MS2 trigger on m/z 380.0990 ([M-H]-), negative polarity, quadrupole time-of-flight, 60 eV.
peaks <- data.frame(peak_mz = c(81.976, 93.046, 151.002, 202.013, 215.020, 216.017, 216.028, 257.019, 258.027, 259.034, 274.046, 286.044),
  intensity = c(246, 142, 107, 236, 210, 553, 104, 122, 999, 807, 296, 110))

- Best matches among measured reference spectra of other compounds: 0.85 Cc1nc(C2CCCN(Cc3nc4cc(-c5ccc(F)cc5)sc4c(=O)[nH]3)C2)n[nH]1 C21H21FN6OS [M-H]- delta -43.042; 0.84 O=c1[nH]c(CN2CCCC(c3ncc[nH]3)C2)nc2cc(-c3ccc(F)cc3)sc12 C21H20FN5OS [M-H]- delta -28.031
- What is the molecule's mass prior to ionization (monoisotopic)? 381.1060
- Top-ranked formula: C19H16FN5OS
- Which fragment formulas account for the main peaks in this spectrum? 274.046 C13H9FN3OS-; 216.017 C11H5FN2S-; 93.046 C5H5N2-
- Can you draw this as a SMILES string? O=c1[nH]c(CN2CCc3cn[nH]c3C2)nc2cc(-c3ccc(F)cc3)sc12
